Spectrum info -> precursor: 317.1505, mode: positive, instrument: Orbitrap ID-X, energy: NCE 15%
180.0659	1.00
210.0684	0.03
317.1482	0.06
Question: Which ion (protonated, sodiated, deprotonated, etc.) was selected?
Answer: [M+H]+
Question: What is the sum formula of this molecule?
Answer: C17H20N2O4
Question: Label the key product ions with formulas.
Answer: 180.0659 C9H10NO3+
Question: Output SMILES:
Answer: COc1ccccc1CNC(=O)Cn1cc(OC)c(=O)cc1C
